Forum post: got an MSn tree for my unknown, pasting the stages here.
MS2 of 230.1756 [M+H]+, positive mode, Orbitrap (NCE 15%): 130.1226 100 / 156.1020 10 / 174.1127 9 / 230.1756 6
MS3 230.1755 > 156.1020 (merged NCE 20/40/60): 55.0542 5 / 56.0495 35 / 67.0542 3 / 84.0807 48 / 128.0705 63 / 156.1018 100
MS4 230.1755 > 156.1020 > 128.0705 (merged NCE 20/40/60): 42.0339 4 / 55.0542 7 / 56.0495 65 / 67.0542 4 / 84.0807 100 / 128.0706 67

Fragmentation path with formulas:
C12H24NO3+ -(C4H10O)-> C8H14NO2+ -(C2H4)-> C6H10NO2+
{"formula": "C12H23NO3", "class": "Piperidinecarboxylic acids and derivatives", "smiles": "CCC(C)OC(=O)N1CCCCC1CCO", "name": "Icaridin"}
